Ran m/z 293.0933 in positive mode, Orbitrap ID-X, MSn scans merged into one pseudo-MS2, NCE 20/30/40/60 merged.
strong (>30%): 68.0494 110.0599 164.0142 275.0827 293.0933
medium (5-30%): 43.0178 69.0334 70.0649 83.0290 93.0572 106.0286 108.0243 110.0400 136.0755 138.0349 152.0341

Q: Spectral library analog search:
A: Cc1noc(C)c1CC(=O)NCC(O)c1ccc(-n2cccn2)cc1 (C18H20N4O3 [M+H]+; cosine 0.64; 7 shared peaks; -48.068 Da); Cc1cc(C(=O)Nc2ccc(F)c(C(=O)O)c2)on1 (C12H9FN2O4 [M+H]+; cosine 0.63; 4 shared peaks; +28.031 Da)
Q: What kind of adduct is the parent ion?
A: [M+H]+
Q: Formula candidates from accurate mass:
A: C14H13FN2O4 (+0.3 ppm), C11H18Cl2N4O (+0.9 ppm), C11H17ClF4O2 (+2.4 ppm), C15H9FN6 (-4.3 ppm); 24 CHNOPSFCl formulas within 5 ppm
Q: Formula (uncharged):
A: C14H13FN2O4
Q: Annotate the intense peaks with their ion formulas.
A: 275.0827 C14H12FN2O3+; 164.0142 C8H3FNO2+; 136.0755 C8H10NO+; 110.0599 C6H8NO+; 110.0400 C6H5FN+; 108.0243 C6H3FN+; 68.0494 C4H6N+; 43.0178 C2H3O+
Q: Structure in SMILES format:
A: Cc1noc(C)c1CC(=O)Nc1ccc(F)c(C(=O)O)c1
